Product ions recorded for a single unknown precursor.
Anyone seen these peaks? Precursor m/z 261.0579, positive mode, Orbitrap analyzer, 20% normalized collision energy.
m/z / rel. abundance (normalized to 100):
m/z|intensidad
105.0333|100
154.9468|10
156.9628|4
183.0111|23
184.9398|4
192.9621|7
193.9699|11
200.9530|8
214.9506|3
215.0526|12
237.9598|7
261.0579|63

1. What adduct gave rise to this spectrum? [M+H]+
2. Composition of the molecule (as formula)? C14H12O3S
3. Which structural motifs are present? carboxylic acid; ketone; benzene ring; thiophene
4. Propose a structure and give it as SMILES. CC(C(=O)O)c1ccc(C(=O)c2ccccc2)s1
5. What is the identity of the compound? tiaprofenic acid
